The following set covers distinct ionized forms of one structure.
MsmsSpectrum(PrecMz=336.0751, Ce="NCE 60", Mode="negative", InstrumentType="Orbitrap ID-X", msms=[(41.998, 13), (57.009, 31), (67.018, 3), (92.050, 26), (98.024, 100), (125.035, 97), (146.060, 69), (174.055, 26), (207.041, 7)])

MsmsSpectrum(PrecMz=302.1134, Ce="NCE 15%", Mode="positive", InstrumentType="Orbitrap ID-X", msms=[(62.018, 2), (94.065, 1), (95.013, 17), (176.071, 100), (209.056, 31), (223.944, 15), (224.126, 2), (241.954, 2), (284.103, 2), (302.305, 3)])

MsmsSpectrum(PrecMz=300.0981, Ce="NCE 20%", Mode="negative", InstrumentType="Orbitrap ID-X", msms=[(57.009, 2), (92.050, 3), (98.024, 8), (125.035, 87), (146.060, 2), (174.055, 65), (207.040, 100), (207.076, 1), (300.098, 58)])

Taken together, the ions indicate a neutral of 301.1057 from 336.0751 as [M+Cl]-, 301.1061 from 302.1134 as [M+H]+, 301.1054 from 300.0981 as [M-H]-.
FORMULA	C15H15N3O4
FRAGMENTS	from the [M+H]+ precursor, 209.056 C9H9N2O4+, 176.071 C10H10NO2+, 95.013 C5H3O2+
SMILES	O=C(CCC(=O)Nc1ccccc1)NNC(=O)c1ccco1
